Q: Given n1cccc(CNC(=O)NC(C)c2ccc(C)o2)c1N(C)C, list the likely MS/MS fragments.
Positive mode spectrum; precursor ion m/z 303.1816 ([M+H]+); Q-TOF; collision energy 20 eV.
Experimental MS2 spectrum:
92.051 (2, C6H6N+), 109.066 (93, C7H9O+), 123.092 (57, C7H11N2+), 135.093 (96, C8H11N2+), 178.098 (100, C9H12N3O+), 195.124 (5, C9H15N4O+), 303.183 (8, C16H23N4O2+)
CCS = 175.9
